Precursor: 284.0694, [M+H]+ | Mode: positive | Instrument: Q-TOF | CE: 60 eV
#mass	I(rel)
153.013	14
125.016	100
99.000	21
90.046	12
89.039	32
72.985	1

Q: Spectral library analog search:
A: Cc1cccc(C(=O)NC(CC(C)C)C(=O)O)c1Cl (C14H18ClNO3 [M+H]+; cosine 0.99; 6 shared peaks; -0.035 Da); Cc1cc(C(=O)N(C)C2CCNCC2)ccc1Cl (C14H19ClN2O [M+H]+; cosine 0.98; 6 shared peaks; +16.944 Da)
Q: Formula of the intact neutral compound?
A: C13H14ClNO4
Q: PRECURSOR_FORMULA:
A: C13H15ClNO4+
Q: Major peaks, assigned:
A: 125.016 C7H6Cl+; 90.046 C7H6+; 89.039 C7H5+
Q: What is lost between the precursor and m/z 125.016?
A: C6H9NO4
Q: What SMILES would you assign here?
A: Cc1cc(C(=O)N2CCOC(C(=O)O)C2)ccc1Cl
